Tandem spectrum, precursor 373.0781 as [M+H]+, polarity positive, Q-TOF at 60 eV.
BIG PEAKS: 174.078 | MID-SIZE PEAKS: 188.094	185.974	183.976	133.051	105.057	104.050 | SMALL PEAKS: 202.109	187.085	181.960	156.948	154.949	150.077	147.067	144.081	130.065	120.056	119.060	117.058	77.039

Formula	C16H17BrN6
Smiles	Cn1ncc2c(NC3CCN(c4ccccc4Br)C3)ncnc21
